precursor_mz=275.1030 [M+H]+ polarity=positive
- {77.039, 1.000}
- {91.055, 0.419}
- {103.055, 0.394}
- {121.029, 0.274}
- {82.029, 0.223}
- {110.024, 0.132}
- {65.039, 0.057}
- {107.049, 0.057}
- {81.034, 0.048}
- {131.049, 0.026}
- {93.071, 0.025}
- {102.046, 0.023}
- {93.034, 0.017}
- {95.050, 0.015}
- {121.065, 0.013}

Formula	C14H14N2O4
Fragments	121.029 C7H5O2+, 110.024 C5H4NO2+, 107.049 C7H7O+, 103.055 C8H7+, 91.055 C7H7+, 82.029 C4H4NO+, 77.039 C6H5+, 65.039 C5H5+
Diagnostic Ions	77.039 = phenyl
Groups	amide, benzene ring
Smiles	Cc1cc(C(=O)NCC2COc3ccccc3O2)on1
Instrument	Bruker timsTOF Pro 2
Collision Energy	60 eV
Ccs	160.3
